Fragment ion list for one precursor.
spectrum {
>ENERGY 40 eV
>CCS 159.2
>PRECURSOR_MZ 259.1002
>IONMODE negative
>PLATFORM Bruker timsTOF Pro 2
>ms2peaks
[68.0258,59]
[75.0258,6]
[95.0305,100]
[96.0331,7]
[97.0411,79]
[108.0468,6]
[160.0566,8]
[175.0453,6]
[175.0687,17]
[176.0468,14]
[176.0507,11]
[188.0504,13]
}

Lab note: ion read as [M-H]-, so M = 259.1002 + 1.0073 = 260.1075 Da.
Candidate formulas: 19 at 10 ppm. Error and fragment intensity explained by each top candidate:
C13H13FN4O +0.5 ppm, 90%
C10H14F2N4O2 -3.9 ppm, 86%
C11H18FN2O2P -5.8 ppm, 86%
C12H18ClFN2O -6.5 ppm, 86%
C8H16N6O2S +7.4 ppm, 62%
The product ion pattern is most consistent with C13H13FN4O (mass error +0.5 ppm, RDBE 9).
Reading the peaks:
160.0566 C10H7FN-, loss of C3H5N3O
95.0305 C6H4F-, loss of C7H8N4O
68.0258 C2H2N3-, loss of C11H10FNO
For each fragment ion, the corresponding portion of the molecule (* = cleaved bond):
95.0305 *c1cccc(F)c1
68.0258 *n1ccnn1
What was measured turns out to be c1ccc(F)cc1C1(NC(=O)Cn2ccnn2)CC1, i.e. C13H13FN4O.
